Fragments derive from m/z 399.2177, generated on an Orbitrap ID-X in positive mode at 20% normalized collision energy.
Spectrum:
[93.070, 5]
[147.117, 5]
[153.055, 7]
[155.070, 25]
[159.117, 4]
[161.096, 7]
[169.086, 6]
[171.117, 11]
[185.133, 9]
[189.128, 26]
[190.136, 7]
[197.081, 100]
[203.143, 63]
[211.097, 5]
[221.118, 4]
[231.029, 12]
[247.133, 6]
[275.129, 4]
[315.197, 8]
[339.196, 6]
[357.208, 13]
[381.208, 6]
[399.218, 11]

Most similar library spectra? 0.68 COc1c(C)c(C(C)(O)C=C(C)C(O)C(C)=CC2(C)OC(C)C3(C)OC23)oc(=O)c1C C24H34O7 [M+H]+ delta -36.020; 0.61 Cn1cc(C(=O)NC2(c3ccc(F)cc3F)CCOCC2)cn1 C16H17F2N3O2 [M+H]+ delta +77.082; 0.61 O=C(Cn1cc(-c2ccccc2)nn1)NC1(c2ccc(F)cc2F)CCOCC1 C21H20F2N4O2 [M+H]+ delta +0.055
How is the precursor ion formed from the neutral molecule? [M+H-2H2O]+
What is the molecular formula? C24H34O7
Can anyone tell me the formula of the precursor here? C24H31O5+
So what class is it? Fatty Acyls / Fatty alcohols
npclassifier: Polyketides; Linear polyketides
Enter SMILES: COc1c(C)c(C(C)(O)C(O)C(C)=CC(C)=CC2(C)OC(C)C3(C)OC23)oc(=O)c1C
Identify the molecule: Verrucosidinol
Which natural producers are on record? Penicillium aurantiogriseum
